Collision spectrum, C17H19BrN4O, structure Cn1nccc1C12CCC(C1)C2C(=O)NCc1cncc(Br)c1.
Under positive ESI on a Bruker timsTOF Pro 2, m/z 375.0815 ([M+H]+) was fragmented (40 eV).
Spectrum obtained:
96.057 408
106.067 597
132.069 490 C8H8N2+
133.086 47 C9H11N+
146.083 528 C9H10N2+
147.091 478 C9H11N2+
161.106 999 C10H13N2+
189.102 496 C11H13N2O+
Ion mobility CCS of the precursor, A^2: 174.5
